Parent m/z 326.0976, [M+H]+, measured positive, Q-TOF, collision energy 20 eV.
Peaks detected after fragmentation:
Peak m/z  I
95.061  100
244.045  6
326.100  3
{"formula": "C14H16FN3O3S", "precursor_ion": "C14H17FN3O3S+", "fragments": "244.045 C10H11FNO3S+", "smiles": "CN(Cc1cnn(C)c1)C(=O)CS(=O)(=O)c1ccc(F)cc1"}
